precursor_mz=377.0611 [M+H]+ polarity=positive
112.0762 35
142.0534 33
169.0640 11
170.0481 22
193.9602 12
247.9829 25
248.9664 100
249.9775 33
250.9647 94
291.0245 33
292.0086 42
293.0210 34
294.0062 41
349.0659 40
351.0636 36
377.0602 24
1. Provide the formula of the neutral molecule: C16H17BrN4O2
2. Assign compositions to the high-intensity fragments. 349.0659 C15H18BrN4O+, 292.0086 C12H11BrN3O+, 291.0245 C12H12BrN4+, 248.9664 C10H6BrN2O+, 112.0762 C6H10NO+
3. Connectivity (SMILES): CC1(C)C(=O)NCCN1C(=O)c1cn(-c2ccc(Br)cc2)cn1
4. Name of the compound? 4-[1-(4-bromophenyl)-1H-imidazole-4-carbonyl]-3,3-dimethylpiperazin-2-one
5. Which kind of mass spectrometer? Bruker timsTOF Pro 2
6. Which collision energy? stepped 20/40/60 eV
7. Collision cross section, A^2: 187.1
